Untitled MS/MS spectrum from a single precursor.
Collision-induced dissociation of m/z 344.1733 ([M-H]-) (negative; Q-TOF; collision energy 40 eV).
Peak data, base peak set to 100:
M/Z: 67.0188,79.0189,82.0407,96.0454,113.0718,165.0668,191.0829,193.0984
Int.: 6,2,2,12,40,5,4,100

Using [M-H]-, the arithmetic 344.1733 + 1.0073 gives 345.1806 Da for M.
37 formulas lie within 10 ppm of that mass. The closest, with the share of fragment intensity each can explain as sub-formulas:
C17H23N5O3 +1.4 ppm, 100%
C14H24FN5O4 -1.9 ppm, 100%
C15H28N3O4P -3.4 ppm, 100%
C12H24ClN9O +3.9 ppm, 100%
C11H24N9O2P +4.4 ppm, 100%
Coverage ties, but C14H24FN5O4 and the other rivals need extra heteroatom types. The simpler C17H23N5O3 is right (+1.4 ppm; RDBE 9).
Assigned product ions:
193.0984 C10H13N2O2-, loss of C7H9N3O
191.0829 C10H11N2O2-, loss of C7H11N3O
165.0668 C8H9N2O2-, loss of C9H13N3O
113.0718 C5H9N2O-, loss of C12H13N3O2
96.0454 C5H6NO-, loss of C12H16N4O2
67.0188 C4H3O-, loss of C13H19N5O2
Rough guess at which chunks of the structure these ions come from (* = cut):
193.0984 *N1CCCC1C(=O)NCc1ccco1
191.0829 *N1CCCC1C(=O)NCc1ccco1
96.0454 *NCc1ccco1
67.0188 *c1ccco1
The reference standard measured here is N2-[(furan-2-yl)methyl]-N1-(1-propyl-1H-pyrazol-5-yl)pyrrolidine-1,2-dicarboxamide, C17H23N5O3, N(C(=O)N1CCCC1C(=O)NCc1ccco1)c1ccnn1CCC.
